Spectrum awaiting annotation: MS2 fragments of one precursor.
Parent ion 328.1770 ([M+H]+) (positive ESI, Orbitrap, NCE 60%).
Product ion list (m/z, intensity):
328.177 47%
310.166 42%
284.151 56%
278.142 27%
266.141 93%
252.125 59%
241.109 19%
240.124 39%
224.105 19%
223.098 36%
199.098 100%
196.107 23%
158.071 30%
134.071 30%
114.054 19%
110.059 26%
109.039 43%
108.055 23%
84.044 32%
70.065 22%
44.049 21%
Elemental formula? C17H21N5O2. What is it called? 2-[(2-HYDROXYETHYL)[5-METHYL-2-(3-METHYLPHENYL)-[1,2,4]TRIAZOLO[1,5-A]PYRIMIDIN-7-YL]AMINO]ETHAN-1-OL. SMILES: Cc1cccc(-c2nc3nc(C)cc(N(CCO)CCO)n3n2)c1.
